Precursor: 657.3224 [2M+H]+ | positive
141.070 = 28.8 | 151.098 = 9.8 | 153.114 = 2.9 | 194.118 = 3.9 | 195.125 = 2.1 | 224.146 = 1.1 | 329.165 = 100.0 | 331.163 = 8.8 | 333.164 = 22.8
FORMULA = C14H24N4O3S
FRAGMENTS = 151.098 C7H11N4+
SMILES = CCc1nnc2n1CCN(C(=O)CS(=O)(=O)CCC(C)C)C2
INSTRUMENT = Bruker timsTOF Pro 2
COLLISION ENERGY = 20/40/60 eV combined
CCS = 252.2
